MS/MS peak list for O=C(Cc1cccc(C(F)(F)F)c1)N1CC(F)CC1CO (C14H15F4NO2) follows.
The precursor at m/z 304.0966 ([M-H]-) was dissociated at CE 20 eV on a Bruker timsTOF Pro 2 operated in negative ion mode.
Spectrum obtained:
|| m/z || intensidade (%) || atribuição ||
|| 254.0798 || 100 || C13H11F3NO- ||
|| 159.0428 || 40 || C8H6F3- ||
|| 284.0904 || 35 || C14H13F3NO2- ||
|| 304.0967 || 9 || C14H14F4NO2- ||
|| 234.0738 || 7 || C13H10F2NO- ||
|| 185.0218 || 6 || C9H4F3O- ||
Collision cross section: 166.3
